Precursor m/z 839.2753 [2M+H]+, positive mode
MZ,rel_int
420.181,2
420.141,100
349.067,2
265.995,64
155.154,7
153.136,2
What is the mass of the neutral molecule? 419.1337. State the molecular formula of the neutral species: C20H25N3O3S2. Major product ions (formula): 420.141 C20H26N3O3S2+; 265.995 C11H8NO3S2+; 155.154 C9H19N2+. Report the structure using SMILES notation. O=C(c1ccc(NS(=O)(=O)c2cccs2)cc1)N1CCC(N2CCCC2)CC1. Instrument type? Bruker timsTOF Pro 2. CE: 60 eV. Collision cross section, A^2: 287.1.
